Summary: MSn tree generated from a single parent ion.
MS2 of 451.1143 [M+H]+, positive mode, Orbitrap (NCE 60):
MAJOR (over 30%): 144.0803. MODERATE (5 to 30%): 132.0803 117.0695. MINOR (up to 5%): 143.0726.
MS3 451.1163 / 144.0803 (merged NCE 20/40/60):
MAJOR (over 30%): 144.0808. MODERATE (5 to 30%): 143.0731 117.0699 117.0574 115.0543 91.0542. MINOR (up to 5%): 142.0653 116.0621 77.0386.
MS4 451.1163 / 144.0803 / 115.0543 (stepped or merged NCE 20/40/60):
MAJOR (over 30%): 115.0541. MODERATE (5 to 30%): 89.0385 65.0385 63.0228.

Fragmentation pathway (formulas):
C21H24FN2O4S2+, minus C11H14FNO4S2 gives C10H10N+, minus CH3N gives C9H7+
Formula: C21H23FN2O4S2
Smiles: Cc1cc(S(=O)(=O)C2CS(=O)(=O)CC2NCCc2c[nH]c3ccccc23)ccc1F
